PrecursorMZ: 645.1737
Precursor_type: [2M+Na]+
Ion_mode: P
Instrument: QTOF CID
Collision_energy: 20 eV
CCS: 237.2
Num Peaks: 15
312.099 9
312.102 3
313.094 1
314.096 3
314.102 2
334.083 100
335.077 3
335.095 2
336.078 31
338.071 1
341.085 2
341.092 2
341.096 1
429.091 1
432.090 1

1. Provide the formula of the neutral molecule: C15H18ClNO4
